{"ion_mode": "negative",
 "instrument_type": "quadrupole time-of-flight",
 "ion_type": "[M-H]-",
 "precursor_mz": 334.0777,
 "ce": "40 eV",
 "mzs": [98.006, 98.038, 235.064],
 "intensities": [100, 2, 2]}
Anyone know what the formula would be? C16H18ClN3OS
Write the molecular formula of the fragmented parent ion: C16H17ClN3OS-
Determine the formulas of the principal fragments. 98.006 C4H4NS-
Which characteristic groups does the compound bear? amide; aniline nitrogen; benzene ring; piperidine; thiazole; aryl chloride
Resolved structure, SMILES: Cc1ncc(C(=O)Nc2cc(Cl)ccc2N2CCCCC2)s1
